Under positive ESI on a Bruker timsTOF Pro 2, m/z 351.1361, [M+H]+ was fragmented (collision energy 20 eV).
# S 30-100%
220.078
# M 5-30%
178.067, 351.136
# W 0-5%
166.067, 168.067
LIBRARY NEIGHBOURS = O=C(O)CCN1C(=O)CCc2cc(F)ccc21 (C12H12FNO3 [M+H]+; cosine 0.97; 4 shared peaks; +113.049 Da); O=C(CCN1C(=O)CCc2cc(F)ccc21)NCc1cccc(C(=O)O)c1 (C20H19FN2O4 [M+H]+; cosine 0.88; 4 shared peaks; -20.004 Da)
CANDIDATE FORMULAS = C17H19FN2O5 (+2.9 ppm), C17H22N2O4S (-3.4 ppm), C12H22N4O6S (+8.0 ppm); 82 CHNOPSFCl formulas within 10 ppm
FORMULA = C17H19FN2O5
SMILES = O=C(O)C1COCCN1C(=O)CCN1C(=O)CCc2cc(F)ccc21
